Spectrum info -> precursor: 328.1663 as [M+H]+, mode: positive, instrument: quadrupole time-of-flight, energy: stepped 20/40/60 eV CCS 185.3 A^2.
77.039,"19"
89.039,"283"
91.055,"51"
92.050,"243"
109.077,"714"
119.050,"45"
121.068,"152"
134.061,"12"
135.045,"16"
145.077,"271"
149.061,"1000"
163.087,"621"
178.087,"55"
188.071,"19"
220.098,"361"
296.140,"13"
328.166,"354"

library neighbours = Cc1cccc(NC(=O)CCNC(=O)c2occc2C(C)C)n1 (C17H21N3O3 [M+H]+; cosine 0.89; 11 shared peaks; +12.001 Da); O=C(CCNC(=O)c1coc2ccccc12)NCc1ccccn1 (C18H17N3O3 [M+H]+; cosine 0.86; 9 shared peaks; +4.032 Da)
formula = C18H21N3O3
fragments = 220.098 C12H14NO3+; 178.087 C10H12NO2+; 163.087 C9H11N2O+; 149.061 C9H9O2+; 145.077 C9H9N2+; 109.077 C6H9N2+; 92.050 C6H6N+; 89.039 C7H5+
smiles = COCc1cccc(C(=O)NCCC(=O)Nc2ccc(C)cn2)c1
